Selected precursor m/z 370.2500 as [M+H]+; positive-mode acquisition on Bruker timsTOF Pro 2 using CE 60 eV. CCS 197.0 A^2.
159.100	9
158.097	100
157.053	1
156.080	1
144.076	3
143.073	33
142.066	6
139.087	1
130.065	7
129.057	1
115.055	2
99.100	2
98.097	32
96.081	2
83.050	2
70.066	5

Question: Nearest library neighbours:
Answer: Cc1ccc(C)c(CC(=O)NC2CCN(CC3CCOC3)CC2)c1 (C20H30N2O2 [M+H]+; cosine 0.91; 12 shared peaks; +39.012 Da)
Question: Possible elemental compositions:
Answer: C13H33FN7O2P (+2.7 ppm), C22H31N3O2 (+3.0 ppm), C19H35ClF3N (+4.6 ppm), C17H29F2N7 (-6.8 ppm); 32 CHNOPSFCl formulas within 10 ppm
Question: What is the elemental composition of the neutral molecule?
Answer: C22H31N3O2
Question: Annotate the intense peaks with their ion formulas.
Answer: 158.097 C11H12N+; 143.073 C10H9N+; 142.066 C10H8N+; 130.065 C9H8N+; 98.097 C6H12N+
Question: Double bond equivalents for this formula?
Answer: 9
Question: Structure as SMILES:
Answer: C(C)c1cccc2c(CC(=O)NC3CCN(CC4CCOC4)CC3)c[nH]c12
Question: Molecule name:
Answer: 2-(7-ethyl-1H-indol-3-yl)-N-{1-[(oxolan-3-yl)methyl]piperidin-4-yl}acetamide
